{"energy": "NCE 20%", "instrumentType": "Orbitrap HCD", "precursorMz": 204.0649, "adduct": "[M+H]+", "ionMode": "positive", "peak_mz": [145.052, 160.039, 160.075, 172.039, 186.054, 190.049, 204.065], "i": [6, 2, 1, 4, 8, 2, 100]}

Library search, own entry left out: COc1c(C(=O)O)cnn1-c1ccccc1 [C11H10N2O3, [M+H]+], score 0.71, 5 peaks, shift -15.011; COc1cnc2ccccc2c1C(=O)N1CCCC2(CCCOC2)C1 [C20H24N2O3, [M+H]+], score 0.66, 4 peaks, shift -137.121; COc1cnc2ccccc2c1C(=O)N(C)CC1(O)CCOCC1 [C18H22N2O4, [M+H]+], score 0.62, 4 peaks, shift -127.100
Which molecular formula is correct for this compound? C11H9NO3
What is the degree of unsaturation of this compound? 8
What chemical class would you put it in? Isoquinolines and derivatives
What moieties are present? carboxylic acid; benzene ring; pyridine
Predicted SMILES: Cn1cc(C(=O)O)c2ccccc2c1=O
